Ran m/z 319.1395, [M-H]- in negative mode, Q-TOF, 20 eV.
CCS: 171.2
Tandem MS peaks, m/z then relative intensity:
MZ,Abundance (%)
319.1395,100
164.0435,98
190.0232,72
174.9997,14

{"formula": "C13H19F3N4O2", "smiles": "FC(F)(F)c1nn(C)cc1NC(=O)N(CC(C)(C)O)C1CC1"}
